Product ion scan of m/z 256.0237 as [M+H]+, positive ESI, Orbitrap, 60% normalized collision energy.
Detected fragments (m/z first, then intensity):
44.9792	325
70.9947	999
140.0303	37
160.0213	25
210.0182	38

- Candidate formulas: C11H7F2NO2S (-0.5 ppm), C8H14ClNO2S2 (+3.8 ppm), C7H14NO3PS2 (+4.5 ppm); 12 CHNOPSFCl formulas within 5 ppm
- State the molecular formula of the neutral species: C11H7F2NO2S
- What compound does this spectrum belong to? 2-[2-(3,4-difluorophenyl)-1,3-thiazol-4-yl]acetic acid
- Which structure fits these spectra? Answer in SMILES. O=C(O)Cc1csc(-c2ccc(F)c(F)c2)n1
